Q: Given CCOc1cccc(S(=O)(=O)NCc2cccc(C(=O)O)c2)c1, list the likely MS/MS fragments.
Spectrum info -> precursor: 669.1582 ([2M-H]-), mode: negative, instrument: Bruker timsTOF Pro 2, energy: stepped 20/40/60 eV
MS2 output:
mz,Height
334.075,999
262.055,188
290.086,79
200.039,52
306.044,35
170.029,22
